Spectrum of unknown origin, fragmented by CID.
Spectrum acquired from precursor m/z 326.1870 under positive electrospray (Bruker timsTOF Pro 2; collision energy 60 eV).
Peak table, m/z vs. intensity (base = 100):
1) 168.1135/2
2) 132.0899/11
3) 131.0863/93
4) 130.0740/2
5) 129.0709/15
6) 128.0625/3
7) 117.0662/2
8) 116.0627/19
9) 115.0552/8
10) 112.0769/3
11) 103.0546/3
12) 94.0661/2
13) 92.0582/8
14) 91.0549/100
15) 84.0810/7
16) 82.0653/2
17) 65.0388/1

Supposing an [M+H]+ ion, M works out to 326.1870 - 1.0073 = 325.1797 Da.
27 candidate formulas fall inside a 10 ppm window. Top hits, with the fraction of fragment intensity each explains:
C16H24FN3O3 -1.4 ppm, 100%
C19H23N3O2 +2.1 ppm, 100%
C12H20FN9O +6.9 ppm, 100%
Tied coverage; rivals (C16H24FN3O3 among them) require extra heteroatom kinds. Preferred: C19H23N3O2, +2.1 ppm, RDBE 10.
Assigned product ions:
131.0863 C10H11+, loss of C9H13N3O2
129.0709 C10H9+, loss of C9H15N3O2
116.0627 C9H8+, loss of C10H16N3O2
115.0552 C9H7+, loss of C10H17N3O2
91.0549 C7H7+, loss of C12H17N3O2; benzyl/tropylium
Proposed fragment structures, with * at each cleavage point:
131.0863 *C1CCCc2ccccc21
129.0709 *C1CCCc2ccccc21
116.0627 *CCCc1ccccc1*
115.0552 *CCCc1ccccc1*
The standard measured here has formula C19H23N3O2 and structure Cc1noc(C2CCN(C(=O)C3CCCc4ccccc43)CC2)n1.
